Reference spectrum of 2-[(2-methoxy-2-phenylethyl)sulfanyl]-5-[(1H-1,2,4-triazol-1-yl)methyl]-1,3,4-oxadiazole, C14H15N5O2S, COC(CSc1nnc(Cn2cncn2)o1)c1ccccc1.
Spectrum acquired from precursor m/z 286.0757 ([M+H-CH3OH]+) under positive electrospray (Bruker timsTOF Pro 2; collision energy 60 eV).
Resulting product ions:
91.0547 100
77.0392 17
135.0269 11
128.0626 10
103.0549 9
134.0188 6
115.0547 6
127.0551 4
